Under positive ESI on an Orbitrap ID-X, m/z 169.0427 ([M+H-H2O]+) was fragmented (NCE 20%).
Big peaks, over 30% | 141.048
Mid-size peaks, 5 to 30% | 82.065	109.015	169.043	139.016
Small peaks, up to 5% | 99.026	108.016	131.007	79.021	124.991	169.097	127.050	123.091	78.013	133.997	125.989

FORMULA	C7H10N2O2S
PRECURSOR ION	C7H9N2OS+
NEUTRAL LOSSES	CO (carbon monoxide) to 141.048
SMILES	CC(C)c1sc(N)nc1C(=O)O
